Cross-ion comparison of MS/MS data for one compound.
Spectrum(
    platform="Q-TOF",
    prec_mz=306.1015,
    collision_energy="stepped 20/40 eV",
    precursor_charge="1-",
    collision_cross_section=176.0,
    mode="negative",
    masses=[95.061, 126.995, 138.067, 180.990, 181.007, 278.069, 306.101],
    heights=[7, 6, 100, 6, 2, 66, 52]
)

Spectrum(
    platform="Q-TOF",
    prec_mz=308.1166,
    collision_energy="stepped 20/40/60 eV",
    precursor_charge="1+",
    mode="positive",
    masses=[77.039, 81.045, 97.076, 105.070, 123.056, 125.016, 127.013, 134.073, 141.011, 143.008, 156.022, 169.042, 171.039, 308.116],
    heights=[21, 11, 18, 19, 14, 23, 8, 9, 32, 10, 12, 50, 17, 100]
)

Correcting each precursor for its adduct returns 307.1088 from 306.1015 as [M-H]-, 307.1093 from 308.1166 as [M+H]+.
Formula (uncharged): C15H18ClN3O2
Fragment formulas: from the [M-H]- precursor, 278.069 C13H13ClN3O2-; 138.067 C6H8N3O-; 126.995 C6H4ClO-; 95.061 C5H7N2-
Compound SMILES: c1cc(Cl)cc(OCC)c1CNC(=O)c1cc(C)nn1C
Identity: N-[(4-chloro-2-ethoxyphenyl)methyl]-1,3-dimethyl-1H-pyrazole-5-carboxamide
